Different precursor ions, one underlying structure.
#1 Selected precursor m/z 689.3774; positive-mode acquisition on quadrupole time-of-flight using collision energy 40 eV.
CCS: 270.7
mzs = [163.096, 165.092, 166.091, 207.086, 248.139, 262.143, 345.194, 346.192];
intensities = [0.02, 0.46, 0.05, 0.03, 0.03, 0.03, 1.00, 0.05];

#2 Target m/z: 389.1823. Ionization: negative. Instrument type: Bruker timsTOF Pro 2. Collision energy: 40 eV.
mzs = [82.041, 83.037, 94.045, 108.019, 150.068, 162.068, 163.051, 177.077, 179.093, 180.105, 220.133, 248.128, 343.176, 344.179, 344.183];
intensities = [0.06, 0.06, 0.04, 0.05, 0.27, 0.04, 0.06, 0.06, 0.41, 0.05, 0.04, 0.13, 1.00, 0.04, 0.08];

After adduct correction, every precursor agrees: 344.1851 from 689.3774 as [2M+H]+, 344.1841 from 389.1823 as [M+HCOO]-.
1. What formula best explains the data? C18H24N4O3
2. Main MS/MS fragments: from the [M+HCOO]- precursor, 343.176 C18H23N4O3-; 248.128 C14H18NO3-; 150.068 C7H8N3O-; 108.019 C4H2N3O-; 82.041 C3H4N3-
3. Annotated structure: Cc1oc(C(C)(C)C)cc1C(=O)N1CCC(C(=O)Nc2cn[nH]c2)C1
4. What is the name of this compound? 1-(5-tert-butyl-2-methylfuran-3-carbonyl)-N-(1H-pyrazol-4-yl)pyrrolidine-3-carboxamide
